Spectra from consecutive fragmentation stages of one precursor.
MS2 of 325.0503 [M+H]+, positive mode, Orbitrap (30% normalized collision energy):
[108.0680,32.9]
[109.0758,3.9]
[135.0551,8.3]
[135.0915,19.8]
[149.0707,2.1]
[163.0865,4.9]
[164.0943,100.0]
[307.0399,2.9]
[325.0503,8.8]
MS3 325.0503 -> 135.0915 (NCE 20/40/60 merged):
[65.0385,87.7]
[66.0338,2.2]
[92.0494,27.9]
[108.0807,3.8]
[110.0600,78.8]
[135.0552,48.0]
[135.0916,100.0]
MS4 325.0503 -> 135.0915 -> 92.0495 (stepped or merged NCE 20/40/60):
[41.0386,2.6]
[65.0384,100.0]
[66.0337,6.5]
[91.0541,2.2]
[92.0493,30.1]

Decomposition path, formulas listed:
C15H15Cl2N2O2+ -(C7H4Cl2O2)-> C8H11N2+ -(C2H5N)-> C6H6N+
{"formula": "C15H14Cl2N2O2", "smiles": "Cc1ccnc(NC(=O)C(C)Oc2ccc(Cl)cc2Cl)c1", "name": "2-(2,4-dichlorophenoxy)-N-(4-methylpyridin-2-yl)propanamide"}
